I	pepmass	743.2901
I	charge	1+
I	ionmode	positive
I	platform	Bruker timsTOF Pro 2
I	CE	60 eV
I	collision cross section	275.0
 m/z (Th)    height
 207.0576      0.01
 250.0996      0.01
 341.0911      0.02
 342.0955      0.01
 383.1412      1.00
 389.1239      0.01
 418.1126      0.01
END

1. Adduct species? [2M+Na]+
2. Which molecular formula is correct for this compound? C19H24N2O3S
3. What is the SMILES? COc1cc(C(=O)NC(c2nc(C)cs2)C2CC2)ccc1OC(C)C
